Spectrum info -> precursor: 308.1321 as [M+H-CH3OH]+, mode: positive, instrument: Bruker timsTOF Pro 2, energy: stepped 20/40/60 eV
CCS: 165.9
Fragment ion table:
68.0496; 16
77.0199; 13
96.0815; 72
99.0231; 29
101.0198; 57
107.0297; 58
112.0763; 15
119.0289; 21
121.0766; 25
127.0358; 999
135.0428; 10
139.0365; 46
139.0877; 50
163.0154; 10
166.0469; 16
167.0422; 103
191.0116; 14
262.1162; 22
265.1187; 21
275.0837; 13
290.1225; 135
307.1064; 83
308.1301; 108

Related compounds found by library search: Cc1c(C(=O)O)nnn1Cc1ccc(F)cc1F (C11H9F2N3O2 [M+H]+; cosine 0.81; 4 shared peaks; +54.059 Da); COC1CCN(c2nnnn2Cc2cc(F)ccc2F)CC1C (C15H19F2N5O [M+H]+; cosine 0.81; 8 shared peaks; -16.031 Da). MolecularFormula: C15H19F2N5O2. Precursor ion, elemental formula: C14H16F2N5O+. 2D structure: COC1(CO)CCN(c2nnnn2Cc2cc(F)ccc2F)CC1.
